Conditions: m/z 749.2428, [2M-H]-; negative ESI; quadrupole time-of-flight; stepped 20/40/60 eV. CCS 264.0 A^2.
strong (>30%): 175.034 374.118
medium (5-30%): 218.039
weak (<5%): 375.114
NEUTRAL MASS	375.1253
FORMULA	C18H21N3O4S
FRAGMENTS	374.118 C18H20N3O4S-, 218.039 C10H8N3OS-, 175.034 C9H7N2S-
SMILES	COC(=O)CC1(NC(=O)Nc2ncc(-c3ccccc3)s2)CCOCC1
